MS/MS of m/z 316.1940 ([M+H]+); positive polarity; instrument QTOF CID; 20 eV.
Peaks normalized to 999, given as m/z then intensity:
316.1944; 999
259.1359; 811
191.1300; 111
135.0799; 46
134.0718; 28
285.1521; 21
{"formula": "C17H22FN5", "name": "2-fluoro-5-methyl-N-{[2-(4-methylpiperazin-1-yl)pyrimidin-5-yl]methyl}aniline", "smiles": "Cc1ccc(F)c(NCc2cnc(N3CCN(C)CC3)nc2)c1"}
